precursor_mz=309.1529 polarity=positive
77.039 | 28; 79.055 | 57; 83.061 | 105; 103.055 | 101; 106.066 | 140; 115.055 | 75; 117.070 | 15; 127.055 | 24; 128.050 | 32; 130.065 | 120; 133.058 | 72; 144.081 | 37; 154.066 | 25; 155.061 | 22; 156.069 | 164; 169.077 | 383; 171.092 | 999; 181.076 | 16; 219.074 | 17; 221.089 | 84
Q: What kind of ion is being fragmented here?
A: [M+H]+
Q: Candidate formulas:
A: C15H18F2N4O (+2.5 ppm), C9H20N6O6 (+3.9 ppm), C16H27Cl2F (-5.7 ppm), C18H17FN4 (+6.2 ppm), C9H21ClN8O2 (-6.4 ppm); 27 CHNOPSFCl formulas within 10 ppm
Q: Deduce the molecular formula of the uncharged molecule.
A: C15H18F2N4O
Q: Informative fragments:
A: 77.039 = phenyl
Q: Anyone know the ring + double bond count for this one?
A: 8
Q: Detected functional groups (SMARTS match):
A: urea, benzene ring, imidazole
Q: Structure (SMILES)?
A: c1cccc(C(Cc2nccn2C(F)F)NC(=O)NCC)c1
Q: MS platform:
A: Bruker timsTOF Pro 2
Q: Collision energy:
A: 60 eV
Q: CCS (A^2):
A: 169.8
